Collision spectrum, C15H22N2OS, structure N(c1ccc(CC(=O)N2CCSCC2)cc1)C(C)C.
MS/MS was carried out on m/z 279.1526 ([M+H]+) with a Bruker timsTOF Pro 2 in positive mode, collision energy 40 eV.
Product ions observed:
mz = 76.022, ab = 3; mz = 77.039, ab = 2; mz = 104.053, ab = 9; mz = 106.065, ab = 100; mz = 134.060, ab = 3
mz = 148.113, ab = 80
